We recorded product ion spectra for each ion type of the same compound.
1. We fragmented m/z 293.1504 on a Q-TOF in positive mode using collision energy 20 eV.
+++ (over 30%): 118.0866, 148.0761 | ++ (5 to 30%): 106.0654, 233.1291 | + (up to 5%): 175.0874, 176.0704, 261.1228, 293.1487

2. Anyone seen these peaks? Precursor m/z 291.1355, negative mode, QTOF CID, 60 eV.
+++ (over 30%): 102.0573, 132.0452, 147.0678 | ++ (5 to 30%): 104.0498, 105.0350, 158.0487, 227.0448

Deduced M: 292.1431 from 293.1504 as [M+H]+, 292.1428 from 291.1355 as [M-H]-.
{"formula": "C15H20N2O4", "fragments": "from the [M-H]- precursor, 158.0487 C9H6N2O-, 132.0452 C8H6NO-, 105.0350 C7H5O-, 104.0498 C7H6N-, 102.0573 C4H8NO2-", "smiles": "N(C(=O)Cc1ccc(NC(C)=O)cc1)C(C)(C)C(=O)OC"}
